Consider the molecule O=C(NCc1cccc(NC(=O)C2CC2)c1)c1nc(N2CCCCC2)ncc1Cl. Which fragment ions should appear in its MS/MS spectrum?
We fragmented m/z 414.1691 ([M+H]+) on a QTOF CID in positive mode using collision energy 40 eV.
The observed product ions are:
MINOR, up to 5% | 196.065,159.069,118.066,91.055,119.086,117.058,194.048
INTERMEDIATE, 5 to 30% | 146.097,132.045,132.082,131.073,106.066,129.071,131.086,156.082,239.070
DOMINANT, over 30% | 174.092,146.061
